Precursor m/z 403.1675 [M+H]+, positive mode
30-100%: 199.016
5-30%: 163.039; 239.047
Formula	C23H27ClO4
Precursor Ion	C23H28ClO4+
Fragments	239.047 C12H12ClO3+; 199.016 C9H8ClO3+; 163.039 C9H7O3+
Smiles	CC(C=CC1(C)C(C)C=CC(=O)C1C)=CCc1c(O)c(Cl)c(C)c(C=O)c1O
Name	Ilicicolin E
Reported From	Neonectria ditissima
Instrument	Orbitrap ID-X
Collision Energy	NCE 30%
